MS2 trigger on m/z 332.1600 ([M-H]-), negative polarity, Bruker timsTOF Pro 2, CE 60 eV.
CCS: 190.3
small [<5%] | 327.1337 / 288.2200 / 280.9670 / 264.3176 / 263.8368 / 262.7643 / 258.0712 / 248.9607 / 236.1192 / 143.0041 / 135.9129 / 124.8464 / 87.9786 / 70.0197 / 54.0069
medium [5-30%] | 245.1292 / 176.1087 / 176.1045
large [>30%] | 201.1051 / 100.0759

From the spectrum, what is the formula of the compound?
C17H23N3O4
Putative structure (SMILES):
CC(C)(C)C(=O)Nc1cccc(C(=O)N2CCOC(C(N)=O)C2)c1
